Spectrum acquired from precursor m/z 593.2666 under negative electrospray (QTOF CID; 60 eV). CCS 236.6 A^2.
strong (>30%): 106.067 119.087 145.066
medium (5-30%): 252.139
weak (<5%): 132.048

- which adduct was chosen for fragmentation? [2M-H]-
- Neutral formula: C18H19NO3
- Assign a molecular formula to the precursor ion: C36H37N2O6-
- Exercise: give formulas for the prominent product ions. 145.066 C10H9O-, 119.087 C9H11-, 106.067 C7H8N-
- 2D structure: Cc1ccc(C)c(CC(=O)Nc2cccc(CC(=O)O)c2)c1
